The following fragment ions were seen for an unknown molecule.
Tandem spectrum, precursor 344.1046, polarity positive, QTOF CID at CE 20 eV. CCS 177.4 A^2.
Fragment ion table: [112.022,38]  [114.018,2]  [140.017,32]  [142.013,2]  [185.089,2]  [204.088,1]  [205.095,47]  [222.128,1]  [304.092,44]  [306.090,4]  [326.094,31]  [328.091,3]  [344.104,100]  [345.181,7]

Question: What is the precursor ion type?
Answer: [M+H]+
Question: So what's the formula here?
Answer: C15H16F3N3OS
Question: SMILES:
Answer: Cc1nc(CC(=O)Nc2ccc(N(C)C)cc2C(F)(F)F)cs1
